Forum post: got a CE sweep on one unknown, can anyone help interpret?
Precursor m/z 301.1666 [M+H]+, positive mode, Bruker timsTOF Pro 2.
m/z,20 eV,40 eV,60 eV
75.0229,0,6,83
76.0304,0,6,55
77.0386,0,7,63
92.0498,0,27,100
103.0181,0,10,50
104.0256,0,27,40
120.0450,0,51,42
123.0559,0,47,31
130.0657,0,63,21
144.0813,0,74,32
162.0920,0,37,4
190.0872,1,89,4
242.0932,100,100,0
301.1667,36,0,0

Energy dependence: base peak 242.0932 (C13H12N3O2+) at low CE -> 92.0498 (C6H6N+) at high CE.
Main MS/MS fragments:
242.0932 C13H12N3O2+; 190.0872 C11H12NO2+; 162.0920 C10H12NO+; 144.0813 C10H10N+; 130.0657 C9H8N+; 123.0559 C6H7N2O+; 120.0450 C7H6NO+; 104.0256 C5H2N3+
Top-ranked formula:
C16H20N4O2
In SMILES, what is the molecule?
CCCNC(=O)c1cccc(C(=O)Nc2c(C)n[nH]c2C)c1
What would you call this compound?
N1-(3,5-dimethyl-1H-pyrazol-4-yl)-N3-propylbenzene-1,3-dicarboxamide
